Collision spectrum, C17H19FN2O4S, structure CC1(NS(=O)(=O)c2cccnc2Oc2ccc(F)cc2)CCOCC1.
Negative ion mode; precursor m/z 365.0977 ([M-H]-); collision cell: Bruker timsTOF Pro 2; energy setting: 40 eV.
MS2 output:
Peak m/z	Relative	Ion
111.0255	999	C6H4FO-
271.0768	584
202.0576	490
188.0521	403	C11H7FNO-
365.1006	379	C17H18FN2O4S-
109.0166	162
160.0561	115	C10H7FN-
94.0299	114	C5H4NO-
174.0596	99
267.0246	99	C11H8FN2O3S-
178.0538	66	C6H12NO3S-
173.0032	36	C5H5N2O3S-
156.9836	33	C5H3NO3S-
203.0670	24
63.9628	23	O2S-
